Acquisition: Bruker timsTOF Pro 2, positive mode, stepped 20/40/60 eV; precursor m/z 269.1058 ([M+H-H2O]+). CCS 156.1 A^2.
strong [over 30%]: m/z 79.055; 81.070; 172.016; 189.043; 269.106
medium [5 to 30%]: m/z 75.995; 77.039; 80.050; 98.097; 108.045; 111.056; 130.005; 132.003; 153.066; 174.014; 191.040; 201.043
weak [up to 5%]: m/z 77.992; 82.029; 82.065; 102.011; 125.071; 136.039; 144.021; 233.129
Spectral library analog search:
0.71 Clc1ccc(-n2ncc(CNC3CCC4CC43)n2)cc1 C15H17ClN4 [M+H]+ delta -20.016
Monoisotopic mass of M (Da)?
286.1084
Candidate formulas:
C13H19ClN2O3 (+2.3 ppm), C7H20ClN6O2P (+5.9 ppm), C9H23N2O4PS (-8.8 ppm); 32 CHNOPSFCl formulas within 10 ppm
Predicted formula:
C13H19ClN2O3
Major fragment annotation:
172.016 C7H7ClNO2+, 81.070 C6H9+, 79.055 C6H7+
Candidate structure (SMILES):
Cc1noc(Cl)c1CCC(=O)NCCC1(O)CCC1
